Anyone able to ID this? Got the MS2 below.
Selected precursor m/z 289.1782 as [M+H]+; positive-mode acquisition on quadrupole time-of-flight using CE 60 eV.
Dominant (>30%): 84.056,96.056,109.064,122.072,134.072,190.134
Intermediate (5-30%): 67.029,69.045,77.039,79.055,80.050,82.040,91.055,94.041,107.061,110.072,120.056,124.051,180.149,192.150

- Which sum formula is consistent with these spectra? C14H20N6O
- Can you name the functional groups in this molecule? amide, pyrazole
- Enter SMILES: O=C(Cn1cncn1)Nc1cc(C2CCCCCC2)[nH]n1
